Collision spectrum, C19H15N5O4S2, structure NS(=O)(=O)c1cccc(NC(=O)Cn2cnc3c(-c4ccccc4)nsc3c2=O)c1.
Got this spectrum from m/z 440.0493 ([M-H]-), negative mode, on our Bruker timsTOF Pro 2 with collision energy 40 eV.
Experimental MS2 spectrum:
[133.041, 19]
[197.003, 100] C7H5N2O3S-
[199.035, 16]
[228.024, 65] C11H6N3OS-
[242.040, 30] C12H8N3OS-
[254.024, 4]
Collision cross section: 207.8
